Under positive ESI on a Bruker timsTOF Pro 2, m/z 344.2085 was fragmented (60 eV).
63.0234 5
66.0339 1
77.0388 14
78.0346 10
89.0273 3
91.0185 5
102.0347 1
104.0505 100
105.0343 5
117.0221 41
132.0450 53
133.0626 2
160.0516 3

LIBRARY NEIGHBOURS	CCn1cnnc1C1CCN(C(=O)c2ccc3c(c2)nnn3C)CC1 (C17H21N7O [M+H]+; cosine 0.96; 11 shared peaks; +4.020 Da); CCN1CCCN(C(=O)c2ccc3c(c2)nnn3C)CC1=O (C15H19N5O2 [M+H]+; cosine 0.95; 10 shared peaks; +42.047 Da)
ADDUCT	[M+H]+
CANDIDATE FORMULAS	C18H25N5O2 (+1.2 ppm), C18H33NOS2 (+2.5 ppm), C10H26FN7O5 (+9.6 ppm); 28 CHNOPSFCl formulas within 10 ppm
FORMULA	C18H25N5O2
FRAGMENTS	160.0516 C8H6N3O+, 105.0343 C7H5O+, 77.0388 C6H5+
DIAGNOSTIC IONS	105.0343 = benzoyl; 77.0388 = phenyl
GROUPS	amide, benzene ring
SMILES	N(CCC1CCCCC1)(CC(N)=O)C(=O)c1ccc2c(c1)nnn2C
NAME	2-[N-(2-cyclohexylethyl)-1-(1-methyl-1H-1,2,3-benzotriazol-5-yl)formamido]acetamide
